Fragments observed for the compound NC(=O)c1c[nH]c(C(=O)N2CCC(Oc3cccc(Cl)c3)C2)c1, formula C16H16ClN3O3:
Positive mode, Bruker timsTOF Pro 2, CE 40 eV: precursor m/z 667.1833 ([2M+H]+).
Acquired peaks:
(70.065 3)
(137.036 5)
(198.069 65)
(291.090 5)
(317.069 2)
(334.096 100)
CCS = 245.1
